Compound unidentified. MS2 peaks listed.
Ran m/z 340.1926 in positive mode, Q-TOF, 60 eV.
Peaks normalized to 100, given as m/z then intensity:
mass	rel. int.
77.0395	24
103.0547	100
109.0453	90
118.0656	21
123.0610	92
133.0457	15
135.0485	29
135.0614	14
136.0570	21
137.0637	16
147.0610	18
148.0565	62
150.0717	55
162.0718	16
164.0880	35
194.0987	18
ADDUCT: [M+H]+
FORMULA: C18H26FNO4
SMILES: OC(COC1CCOCC1)CN1CCOC(c2ccccc2F)C1
